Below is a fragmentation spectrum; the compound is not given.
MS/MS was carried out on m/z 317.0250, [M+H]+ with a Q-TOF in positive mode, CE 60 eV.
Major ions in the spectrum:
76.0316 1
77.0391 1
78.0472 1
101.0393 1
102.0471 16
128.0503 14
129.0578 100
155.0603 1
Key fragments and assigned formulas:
129.0578 C9H7N+; 128.0503 C9H6N+
Which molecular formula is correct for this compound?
C16H10Cl2N2O
Substructures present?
amide, benzene ring, pyridine, aryl chloride
What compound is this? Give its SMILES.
c1(Cl)c(Cl)cccc1NC(=O)c1ccc2ncccc2c1
